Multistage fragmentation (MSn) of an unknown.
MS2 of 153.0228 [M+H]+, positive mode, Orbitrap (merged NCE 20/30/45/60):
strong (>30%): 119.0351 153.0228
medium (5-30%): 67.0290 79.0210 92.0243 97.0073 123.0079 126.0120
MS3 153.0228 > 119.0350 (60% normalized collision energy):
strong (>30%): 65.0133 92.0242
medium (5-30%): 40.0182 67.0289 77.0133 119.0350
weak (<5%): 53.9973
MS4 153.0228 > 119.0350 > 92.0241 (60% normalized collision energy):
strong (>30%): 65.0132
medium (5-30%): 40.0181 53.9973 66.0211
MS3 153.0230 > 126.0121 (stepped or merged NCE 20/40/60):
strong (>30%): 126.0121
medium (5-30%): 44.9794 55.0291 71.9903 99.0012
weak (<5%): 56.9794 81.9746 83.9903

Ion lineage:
C5H5N4S+ -(H2S)-> C5H3N4+ -(CHN)-> C4H2N3+
C5H5N4S+ -(CHN)-> C4H4N3S+
formula	C5H4N4S
class	Purines and purine derivatives
name	mercaptopurine
smiles	Sc1ncnc2nc[nH]c12
